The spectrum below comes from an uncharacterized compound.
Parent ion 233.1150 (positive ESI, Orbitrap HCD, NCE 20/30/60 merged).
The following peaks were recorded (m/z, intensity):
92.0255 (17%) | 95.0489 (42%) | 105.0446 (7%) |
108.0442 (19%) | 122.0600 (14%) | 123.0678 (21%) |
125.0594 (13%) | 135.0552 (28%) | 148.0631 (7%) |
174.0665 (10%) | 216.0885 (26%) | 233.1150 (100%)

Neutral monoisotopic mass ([M+H]+): 233.1150 - 1.0073 = 232.1077 Da
Exam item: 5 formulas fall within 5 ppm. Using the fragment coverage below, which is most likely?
C12H15F3O +1.0 ppm, 29%
C10H12N6O +2.0 ppm, 94%
C7H13FN6O2 -2.9 ppm, 83%
C10H12N6O was retained as the molecular formula: +2.0 ppm, RDBE 8, best fragment agreement.
Explaining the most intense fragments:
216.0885 C10H10N5O+, loss of ammonia (H3N)
135.0552 C7H7N2O+, loss of C3H6N4
105.0446 C6H5N2+, loss of C4H8N4O
95.0489 C6H7O+, loss of C4H6N6
92.0255 C6H4O+, loss of C4H9N6
Structural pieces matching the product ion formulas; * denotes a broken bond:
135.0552 *N=Nc1ccc(OC)cc1
105.0446 *N=Nc1ccc(*)cc1
95.0489 *Oc1ccc(*)cc1
92.0255 *Oc1ccc(*)cc1
Conclusion: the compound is c1cc(N=Nc2c(N)n[nH]c2N)ccc1OC, formula C10H12N6O.
